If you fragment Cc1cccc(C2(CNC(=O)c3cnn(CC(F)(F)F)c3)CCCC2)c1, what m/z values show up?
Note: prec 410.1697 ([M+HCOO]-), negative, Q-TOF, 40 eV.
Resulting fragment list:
{89.0149, 0.162} C5HN2-
{109.0203, 0.584} C5H2FN2-
{122.0210, 0.047}
{129.0275, 0.981} C5H3F2N2-
{149.0334, 1.000} C5H4F3N2-
{344.1544, 0.056}
{344.1602, 0.130}
{364.1631, 0.891} C19H21F3N3O-
CCS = 194.1
